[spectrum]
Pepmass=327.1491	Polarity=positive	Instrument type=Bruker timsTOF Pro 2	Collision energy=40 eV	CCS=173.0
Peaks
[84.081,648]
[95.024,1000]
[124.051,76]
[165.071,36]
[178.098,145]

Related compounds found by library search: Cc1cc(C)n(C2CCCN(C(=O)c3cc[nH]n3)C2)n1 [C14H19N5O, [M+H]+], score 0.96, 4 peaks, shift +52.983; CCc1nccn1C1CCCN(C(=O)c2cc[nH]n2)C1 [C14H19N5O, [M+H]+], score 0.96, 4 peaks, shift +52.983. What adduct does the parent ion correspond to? [M+H]+. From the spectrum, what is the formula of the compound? C14H22N4O3S. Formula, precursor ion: C14H23N4O3S+. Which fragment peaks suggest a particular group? 84.081 = tetrahydropyridinium (piperidine type). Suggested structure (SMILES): O=S(=O)(NC1CCCC1)C1CCCN(C(=O)c2cc[nH]n2)C1. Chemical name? N-cyclopentyl-1-(1H-pyrazole-3-carbonyl)piperidine-3-sulfonamide.
